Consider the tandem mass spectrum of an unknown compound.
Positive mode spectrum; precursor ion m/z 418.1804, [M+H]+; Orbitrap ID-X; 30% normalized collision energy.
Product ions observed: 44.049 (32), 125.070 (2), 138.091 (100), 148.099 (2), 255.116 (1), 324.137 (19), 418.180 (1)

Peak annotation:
324.137 C15H22N3O3S+, 138.091 C8H12NO+, 44.049 C2H6N+
Peak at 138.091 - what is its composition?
C8H12NO+
Anyone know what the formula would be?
C21H27N3O4S
Predicted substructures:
sulfonamide, urea, benzene ring
Assigned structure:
O=C(NCCOc1ccccc1)Nc1ccc2c(c1)CN(S(=O)(=O)CCC)CC2
